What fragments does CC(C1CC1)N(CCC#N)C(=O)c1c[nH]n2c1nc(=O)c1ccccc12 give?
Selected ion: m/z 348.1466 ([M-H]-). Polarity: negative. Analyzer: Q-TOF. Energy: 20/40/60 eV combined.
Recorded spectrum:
30-100%: m/z 295.1209, 348.1464
5-30%: m/z 184.0514, 210.0305
0-5%: m/z 183.0434
CCS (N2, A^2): 182.3
